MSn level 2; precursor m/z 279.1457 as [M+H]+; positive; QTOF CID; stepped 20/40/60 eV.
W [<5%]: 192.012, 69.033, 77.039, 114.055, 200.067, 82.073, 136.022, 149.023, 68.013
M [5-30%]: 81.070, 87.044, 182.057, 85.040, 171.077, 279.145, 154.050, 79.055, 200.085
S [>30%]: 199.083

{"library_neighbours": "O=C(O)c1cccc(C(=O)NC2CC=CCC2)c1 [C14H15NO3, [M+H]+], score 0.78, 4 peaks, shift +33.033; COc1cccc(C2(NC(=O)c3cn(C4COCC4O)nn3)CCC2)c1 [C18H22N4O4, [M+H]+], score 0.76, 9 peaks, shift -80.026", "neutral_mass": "278.1379", "formula": "C13H18N4O3", "fragments": "199.083 C7H11N4O3+; 87.044 C4H7O2+; 81.070 C6H9+", "smiles": "c1c(C(=O)NC2(C)CC=CC2)nnn1C1COCC1O"}
